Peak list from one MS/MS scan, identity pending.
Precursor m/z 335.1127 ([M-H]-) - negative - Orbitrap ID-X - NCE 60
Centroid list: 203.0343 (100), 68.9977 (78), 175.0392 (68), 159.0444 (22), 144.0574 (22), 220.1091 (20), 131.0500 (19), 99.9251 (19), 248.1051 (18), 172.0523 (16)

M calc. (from [M-H]-): 335.1127 + 1.0073 = 336.1200 Da
Formula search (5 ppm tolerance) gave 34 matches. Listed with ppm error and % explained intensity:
C9H23F2N4O3PS +1.0 ppm, 65%
C18H21FO3S +1.3 ppm, 64%
C10H17FN6O6 +1.8 ppm, 71%
C17H20O7 -2.8 ppm, 95%
C10H20N6O5S -4.8 ppm, 62%
Chosen: C17H20O7. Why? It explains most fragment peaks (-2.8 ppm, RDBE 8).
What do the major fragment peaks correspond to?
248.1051 C14H16O4-, loss of C3H3O3
220.1091 C13H16O3-, loss of C4H3O4
203.0343 C11H7O4-, loss of C6H12O3
175.0392 C10H7O3-, loss of C7H12O4
159.0444 C10H7O2-, loss of C7H12O5
Hence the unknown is C(=O)c1c(O)c(OC)cc2c(C)c(CCOCCOC)c(=O)oc12, corresponding to C17H20O7.
